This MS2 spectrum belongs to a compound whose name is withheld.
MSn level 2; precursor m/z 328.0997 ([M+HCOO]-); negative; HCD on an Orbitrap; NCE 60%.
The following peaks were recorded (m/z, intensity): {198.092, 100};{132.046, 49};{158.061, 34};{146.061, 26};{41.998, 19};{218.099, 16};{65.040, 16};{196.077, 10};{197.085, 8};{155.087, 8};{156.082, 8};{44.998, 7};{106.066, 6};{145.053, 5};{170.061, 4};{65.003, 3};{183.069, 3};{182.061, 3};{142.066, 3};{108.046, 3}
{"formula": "C14H15F2NO3", "smiles": "C1CC1(C(=O)Nc1cccc(CC(=O)O)c1)C(C)(F)F"}
